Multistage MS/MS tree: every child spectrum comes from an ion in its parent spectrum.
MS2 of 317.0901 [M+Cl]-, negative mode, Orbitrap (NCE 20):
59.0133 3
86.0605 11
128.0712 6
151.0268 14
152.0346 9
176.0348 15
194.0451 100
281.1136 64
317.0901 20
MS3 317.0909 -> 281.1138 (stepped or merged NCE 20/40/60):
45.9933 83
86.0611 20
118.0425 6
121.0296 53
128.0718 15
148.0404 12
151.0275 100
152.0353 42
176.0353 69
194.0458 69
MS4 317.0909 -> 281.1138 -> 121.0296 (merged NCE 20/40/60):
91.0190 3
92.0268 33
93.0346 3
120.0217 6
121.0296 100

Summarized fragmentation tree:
C13H18ClN2O5- -(ClH)-> C13H17N2O5- -(C6H12N2O3)-> C7H5O2-
Q: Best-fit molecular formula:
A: C13H18N2O5
Q: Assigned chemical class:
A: Benzene and substituted derivatives
Q: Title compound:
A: Corynecin III
Q: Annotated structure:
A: CC(C)C(=O)NC(CO)C(O)c1ccc([N+](=O)[O-])cc1
